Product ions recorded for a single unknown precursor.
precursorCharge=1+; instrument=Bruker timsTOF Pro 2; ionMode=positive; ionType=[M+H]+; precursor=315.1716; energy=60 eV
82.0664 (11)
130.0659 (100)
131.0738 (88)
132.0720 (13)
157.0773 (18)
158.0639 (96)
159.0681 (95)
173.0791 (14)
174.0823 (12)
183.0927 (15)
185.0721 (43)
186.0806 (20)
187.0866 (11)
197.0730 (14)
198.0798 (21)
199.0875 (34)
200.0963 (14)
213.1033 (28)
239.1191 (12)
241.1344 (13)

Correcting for [M+H]+, the parent compound comes out at 315.1716 - 1.0073 = 314.1643 Da.
Searched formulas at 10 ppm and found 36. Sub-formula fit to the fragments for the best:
C9H24FN6O3P +3.7 ppm, 61%
C16H19FN6 -3.8 ppm, 66%
C18H22N2O3 +4.1 ppm, 80%
C8H20F2N8O3 +5.3 ppm, 74%
C11H19FN8O2 +9.0 ppm, 73%
On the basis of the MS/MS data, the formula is C18H22N2O3 (+4.1 ppm; 9 rings and double bonds).
What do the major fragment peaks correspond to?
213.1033 C13H13N2O+, loss of C5H10O2
199.0875 C12H11N2O+, loss of C6H12O2
198.0798 C12H10N2O+, loss of C6H13O2
186.0806 C11H10N2O+, loss of C7H13O2
185.0721 C11H9N2O+, loss of C7H14O2
159.0681 C10H9NO+, loss of C8H14NO2
157.0773 C10H9N2+, loss of C8H14O3
131.0738 C9H9N+, loss of C9H14NO3
130.0659 C9H8N+, loss of C9H15NO3
Best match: COc1cccc2c(N3CCC(CC(=O)O)CC3)c(C)cnc12 [C18H22N2O3]
